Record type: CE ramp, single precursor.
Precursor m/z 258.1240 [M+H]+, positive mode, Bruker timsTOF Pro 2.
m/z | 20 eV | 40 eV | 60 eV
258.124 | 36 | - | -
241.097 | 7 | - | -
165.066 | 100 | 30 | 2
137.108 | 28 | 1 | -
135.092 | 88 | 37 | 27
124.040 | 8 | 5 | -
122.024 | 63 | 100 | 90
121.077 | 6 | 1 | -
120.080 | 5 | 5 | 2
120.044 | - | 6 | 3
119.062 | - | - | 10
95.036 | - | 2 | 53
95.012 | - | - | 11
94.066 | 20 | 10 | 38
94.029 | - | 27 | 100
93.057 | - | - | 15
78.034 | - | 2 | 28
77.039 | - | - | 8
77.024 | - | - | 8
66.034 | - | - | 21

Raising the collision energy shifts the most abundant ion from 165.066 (C8H9N2O2+) to 94.029 (C5H4NO+).
FRAGMENTS: 165.066 C8H9N2O2+; 137.108 C8H13N2+; 135.092 C8H11N2+; 122.024 C6H4NO2+; 95.036 C5H5NO+; 94.066 C6H8N+; 94.029 C5H4NO+; 93.057 C6H7N+
FORMULA: C14H15N3O2
SMILES: CC1c2cccn2CCN1C(=O)c1ccc(O)nc1
